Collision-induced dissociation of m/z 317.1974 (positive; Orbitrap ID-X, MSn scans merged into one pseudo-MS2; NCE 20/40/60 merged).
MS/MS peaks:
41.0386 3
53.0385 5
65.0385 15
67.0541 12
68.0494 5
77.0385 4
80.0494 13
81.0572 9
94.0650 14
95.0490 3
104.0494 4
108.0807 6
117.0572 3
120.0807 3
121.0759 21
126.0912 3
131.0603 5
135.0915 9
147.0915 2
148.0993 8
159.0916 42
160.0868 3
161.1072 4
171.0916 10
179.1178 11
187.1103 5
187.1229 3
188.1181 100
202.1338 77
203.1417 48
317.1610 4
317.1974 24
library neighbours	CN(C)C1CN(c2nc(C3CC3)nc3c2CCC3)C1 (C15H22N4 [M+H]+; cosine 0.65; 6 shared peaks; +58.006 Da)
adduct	[M+H]+
candidate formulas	C17H24N4O2 (+0.6 ppm), C14H28ClF3N2 (+2.6 ppm), C16H28O6 (+4.9 ppm); 12 CHNOPSFCl formulas within 5 ppm
formula	C17H24N4O2
smiles	CN(CC(=O)N1CCOCC1)c1nc(C2CC2)nc2c1CCC2
